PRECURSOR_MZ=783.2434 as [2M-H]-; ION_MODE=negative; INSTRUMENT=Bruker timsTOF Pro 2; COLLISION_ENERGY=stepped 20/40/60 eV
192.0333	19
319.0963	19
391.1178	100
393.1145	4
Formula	C18H21ClN4O4
Smiles	Cc1nc(C(=O)N(CCC(=O)O)C2CCOCC2)nn1-c1ccccc1Cl
